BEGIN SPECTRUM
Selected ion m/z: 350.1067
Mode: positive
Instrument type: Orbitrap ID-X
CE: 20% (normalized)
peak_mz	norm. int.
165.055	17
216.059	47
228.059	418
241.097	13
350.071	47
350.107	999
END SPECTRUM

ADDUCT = [M+H]+
FORMULA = C18H15N5OS
PRECURSOR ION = C18H16N5OS+
FRAGMENTS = 228.059 C12H10N3S+, 216.059 C11H10N3S+
SMILES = Cc1nn2c(CNC(=O)c3cccnc3)c(-c3ccccc3)nc2s1
NAME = N-({2-METHYL-6-PHENYLIMIDAZO[2,1-B][1,3,4]THIADIAZOL-5-YL}METHYL)PYRIDINE-3-CARBOXAMIDE
